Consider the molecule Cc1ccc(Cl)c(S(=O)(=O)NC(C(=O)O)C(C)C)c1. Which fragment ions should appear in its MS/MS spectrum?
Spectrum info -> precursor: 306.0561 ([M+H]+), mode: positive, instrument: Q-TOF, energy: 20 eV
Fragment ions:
          mz      rel_int          Ion
     127.030          4.2      C7H8Cl+
     153.024          2.0     C7H7NOS+
     172.983          7.9    C7H6ClOS+
     188.980          5.2
     190.993         10.3   C7H8ClO2S+
     196.092          7.0
     260.051        100.0 C11H15ClNO2S+
Collision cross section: 229.9
